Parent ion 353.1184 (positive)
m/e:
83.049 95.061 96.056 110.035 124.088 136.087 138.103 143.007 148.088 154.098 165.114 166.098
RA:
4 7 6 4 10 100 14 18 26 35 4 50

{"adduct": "[M+H]+", "candidate_formulas": "C10H22F2N2O7S (-1.3 ppm), C16H18ClFN4O2 (+2.5 ppm), C24H16O3 (+3.3 ppm), C15H26FO2PS2 (+4.4 ppm), C18H21FO4S (-9.5 ppm); 101 CHNOPSFCl formulas within 10 ppm", "formula": "C16H18ClFN4O2", "fragments": "143.007 C7H5ClF+, 136.087 C7H10N3+, 83.049 C5H7O+", "smiles": "Cc1nnc(C2OCCC2CNC(=O)Cc2cccc(Cl)c2F)[nH]1", "instrument": "Bruker timsTOF Pro 2", "collision_energy": "40 eV", "ccs": "176.9"}
